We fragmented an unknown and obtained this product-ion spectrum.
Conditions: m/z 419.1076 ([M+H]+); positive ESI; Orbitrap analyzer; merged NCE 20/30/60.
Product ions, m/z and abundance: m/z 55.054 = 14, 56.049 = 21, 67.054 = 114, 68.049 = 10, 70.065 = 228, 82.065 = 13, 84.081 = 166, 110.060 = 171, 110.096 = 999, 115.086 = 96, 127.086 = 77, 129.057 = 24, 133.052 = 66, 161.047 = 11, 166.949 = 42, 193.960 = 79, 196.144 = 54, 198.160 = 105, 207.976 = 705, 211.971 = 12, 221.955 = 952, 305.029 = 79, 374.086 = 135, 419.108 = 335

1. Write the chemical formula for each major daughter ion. 221.955 C9H5BrNO+; 110.096 C7H12N+; 110.060 C6H8NO+; 84.081 C5H10N+; 70.065 C4H8N+
2. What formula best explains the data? C19H23BrN4O2
3. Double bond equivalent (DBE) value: 10
4. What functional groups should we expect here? amide; tertiary amine; benzene ring; indole; piperidine; pyrrolidine; aryl bromide
5. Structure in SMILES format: NC(=O)C1CCCN1C1CCN(C(=O)c2cc3c(Br)cccc3[nH]2)CC1
